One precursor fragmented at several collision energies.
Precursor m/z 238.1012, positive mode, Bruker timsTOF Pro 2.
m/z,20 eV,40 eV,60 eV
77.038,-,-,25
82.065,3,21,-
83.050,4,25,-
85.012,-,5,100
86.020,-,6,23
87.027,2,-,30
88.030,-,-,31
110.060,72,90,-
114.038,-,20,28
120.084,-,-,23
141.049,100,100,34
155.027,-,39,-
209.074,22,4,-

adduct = [M+H-CH3OH]+
fragments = 209.074 C10H13N2OS+; 155.027 C6H7N2OS+; 141.049 C6H9N2S+; 114.038 C5H8NS+; 110.060 C6H8NO+; 88.030 C7H4+; 83.050 C5H7O+; 82.065 C5H8N+
formula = C12H19N3O2S
smiles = C1CC(OC)(C(=O)Nc2nc(C)c(C)s2)CCN1
